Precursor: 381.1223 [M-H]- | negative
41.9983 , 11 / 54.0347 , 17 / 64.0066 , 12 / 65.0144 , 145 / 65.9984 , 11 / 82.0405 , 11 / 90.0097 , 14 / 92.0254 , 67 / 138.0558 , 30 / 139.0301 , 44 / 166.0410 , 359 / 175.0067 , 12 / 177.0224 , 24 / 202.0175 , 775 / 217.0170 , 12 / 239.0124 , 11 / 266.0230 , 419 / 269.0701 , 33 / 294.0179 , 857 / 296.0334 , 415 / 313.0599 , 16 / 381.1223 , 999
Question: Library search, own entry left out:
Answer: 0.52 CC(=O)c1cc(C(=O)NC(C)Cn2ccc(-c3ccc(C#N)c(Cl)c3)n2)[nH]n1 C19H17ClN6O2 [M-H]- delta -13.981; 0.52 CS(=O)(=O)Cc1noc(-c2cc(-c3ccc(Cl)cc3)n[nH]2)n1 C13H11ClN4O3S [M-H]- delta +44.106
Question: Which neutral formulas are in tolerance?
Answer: C14H24F2N4O2S2 (-3.4 ppm), C19H19ClN6O (-3.4 ppm), C18H26Cl2F2O2 (+4.7 ppm), C13H24Cl2F4N4 (-4.8 ppm); 69 CHNOPSFCl formulas within 5 ppm
Question: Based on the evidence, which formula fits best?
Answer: C19H19ClN6O
Question: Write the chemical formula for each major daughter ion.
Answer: 296.0334 C14H7ClN5O-; 294.0179 C14H5ClN5O-; 266.0230 C13H5ClN5-; 139.0301 C9H3N2-; 92.0254 C4H2N3-
Question: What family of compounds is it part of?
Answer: Isoquinolines and derivatives
Question: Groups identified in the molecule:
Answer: tertiary amine; nitrile; benzene ring; pyridine; aryl chloride
Question: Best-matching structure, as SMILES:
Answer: CC(CN(C)C)Oc1nc(Nc2cc3cccc(Cl)c3cn2)cnc1C#N
Question: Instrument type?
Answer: Orbitrap ID-X, MSn scans merged into one pseudo-MS2
Question: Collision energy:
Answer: NCE 20/40/45/60 merged
